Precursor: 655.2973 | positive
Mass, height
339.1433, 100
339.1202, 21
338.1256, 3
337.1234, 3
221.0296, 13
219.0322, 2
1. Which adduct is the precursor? [2M+Na]+
2. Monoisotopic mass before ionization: 316.1535
3. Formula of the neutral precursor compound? C16H20N4O3
4. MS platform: Bruker timsTOF Pro 2
5. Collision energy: 20/40/60 eV combined
6. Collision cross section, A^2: 245.3
